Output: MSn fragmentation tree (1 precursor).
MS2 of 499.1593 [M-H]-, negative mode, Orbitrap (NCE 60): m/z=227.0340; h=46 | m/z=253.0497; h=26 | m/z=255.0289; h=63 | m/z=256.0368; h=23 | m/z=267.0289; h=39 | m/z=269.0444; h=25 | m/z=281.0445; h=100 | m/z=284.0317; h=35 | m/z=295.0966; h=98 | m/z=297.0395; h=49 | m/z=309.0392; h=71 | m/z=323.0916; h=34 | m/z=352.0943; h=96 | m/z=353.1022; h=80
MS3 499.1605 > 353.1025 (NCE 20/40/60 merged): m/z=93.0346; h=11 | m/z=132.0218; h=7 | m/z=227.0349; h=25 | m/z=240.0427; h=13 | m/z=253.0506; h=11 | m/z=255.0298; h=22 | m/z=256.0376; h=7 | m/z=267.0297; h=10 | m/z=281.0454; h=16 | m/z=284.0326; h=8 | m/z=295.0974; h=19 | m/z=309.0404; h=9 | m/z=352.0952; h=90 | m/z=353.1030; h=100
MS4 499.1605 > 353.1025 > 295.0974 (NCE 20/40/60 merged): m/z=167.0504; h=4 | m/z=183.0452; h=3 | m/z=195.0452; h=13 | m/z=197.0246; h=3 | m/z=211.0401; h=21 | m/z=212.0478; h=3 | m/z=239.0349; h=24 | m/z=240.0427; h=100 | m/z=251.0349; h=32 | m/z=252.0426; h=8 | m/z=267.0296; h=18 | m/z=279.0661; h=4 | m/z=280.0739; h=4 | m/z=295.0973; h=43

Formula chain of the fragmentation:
C26H27O10- -(C6H10O4)-> C20H17O6- -(C2H2O2)-> C18H15O4-
FORMULA: C26H28O10
NP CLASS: Shikimates and Phenylpropanoids / Flavonoids
SMILES: CC(C)=CCc1c(O)cc(O)c2c(=O)c(OC3OC(C)C(O)C(O)C3O)c(-c3ccc(O)cc3)oc12
NAME: Baohuoside II
